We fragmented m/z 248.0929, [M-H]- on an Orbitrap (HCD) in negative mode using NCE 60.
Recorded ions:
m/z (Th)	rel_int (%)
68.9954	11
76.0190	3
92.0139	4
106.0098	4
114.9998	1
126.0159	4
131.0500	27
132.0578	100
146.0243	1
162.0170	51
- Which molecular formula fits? C13H15NO4
- What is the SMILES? c1cc(OC)ccc1C1C(C(=O)O)CC(=O)N1C
